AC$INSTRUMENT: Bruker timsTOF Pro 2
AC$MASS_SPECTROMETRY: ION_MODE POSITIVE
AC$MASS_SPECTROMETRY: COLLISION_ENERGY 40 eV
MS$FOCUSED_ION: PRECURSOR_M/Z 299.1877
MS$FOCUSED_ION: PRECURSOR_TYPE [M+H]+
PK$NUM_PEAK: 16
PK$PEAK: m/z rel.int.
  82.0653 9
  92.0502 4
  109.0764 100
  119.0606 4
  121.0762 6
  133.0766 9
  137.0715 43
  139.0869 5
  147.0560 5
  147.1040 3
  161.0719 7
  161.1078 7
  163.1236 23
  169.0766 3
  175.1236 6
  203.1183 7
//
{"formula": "C17H22N4O", "smiles": "Cc1cc(C)n(CC(=O)Nc2ccccc2N2CCCC2)n1"}
